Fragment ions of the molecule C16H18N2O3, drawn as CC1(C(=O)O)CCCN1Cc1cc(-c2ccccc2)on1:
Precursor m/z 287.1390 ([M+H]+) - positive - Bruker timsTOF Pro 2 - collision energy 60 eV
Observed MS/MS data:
77.039 39 C6H5+
80.050 7 C5H6N+
81.058 6 C5H7N+
82.065 20 C5H8N+
84.081 100 C5H10N+
96.081 51 C6H10N+
103.055 29
105.034 20 C7H5O+
114.092 49 C6H12NO+
130.065 9 C9H8N+
135.091 5 C8H11N2+
142.086 5 C7H12NO2+
Ion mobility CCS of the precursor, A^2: 169.9
